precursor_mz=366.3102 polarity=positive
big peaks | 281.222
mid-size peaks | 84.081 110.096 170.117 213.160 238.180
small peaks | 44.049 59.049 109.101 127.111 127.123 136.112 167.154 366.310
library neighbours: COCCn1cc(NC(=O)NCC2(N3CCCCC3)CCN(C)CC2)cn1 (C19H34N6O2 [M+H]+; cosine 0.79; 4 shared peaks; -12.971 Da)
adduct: [M+H]+
formula: C21H39N3O2
smiles: CCC(OC1CCCC1)C(=O)NCC1(N2CCCCC2)CCN(C)CC1
instrument: Orbitrap ID-X
collision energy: NCE 30%
